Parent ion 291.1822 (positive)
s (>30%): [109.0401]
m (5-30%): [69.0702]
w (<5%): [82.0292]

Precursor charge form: [M+H]+. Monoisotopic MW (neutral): 290.1743. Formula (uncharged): C15H22N4O2. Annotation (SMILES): Cn1cc(C(=O)N2CCN(C(=O)C3CCCC3)CC2)cn1. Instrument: Bruker timsTOF Pro 2. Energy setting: 40 eV. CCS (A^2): 174.1.
